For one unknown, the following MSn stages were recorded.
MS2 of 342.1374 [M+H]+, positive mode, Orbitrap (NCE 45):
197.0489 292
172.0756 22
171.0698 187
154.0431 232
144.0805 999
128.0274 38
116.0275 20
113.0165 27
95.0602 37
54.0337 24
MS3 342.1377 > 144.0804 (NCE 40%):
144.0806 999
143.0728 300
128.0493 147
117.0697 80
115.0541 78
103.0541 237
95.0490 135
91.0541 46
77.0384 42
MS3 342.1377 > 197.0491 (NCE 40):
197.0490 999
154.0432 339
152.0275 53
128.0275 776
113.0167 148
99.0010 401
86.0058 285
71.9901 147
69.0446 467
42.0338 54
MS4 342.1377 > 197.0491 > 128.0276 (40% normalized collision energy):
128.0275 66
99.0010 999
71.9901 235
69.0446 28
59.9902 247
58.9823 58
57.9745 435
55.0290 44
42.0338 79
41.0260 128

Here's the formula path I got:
C17H20N5OS+ -(C7H10N4OS)-> C10H10N+
C17H20N5OS+ -(C10H11N)-> C7H9N4OS+ -(C3H3NO)-> C4H6N3S+
- Elemental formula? C17H19N5OS
- Connectivity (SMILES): Cc1nnc(N2CC(NC(=O)Cc3cn(C)c4ccccc34)C2)s1
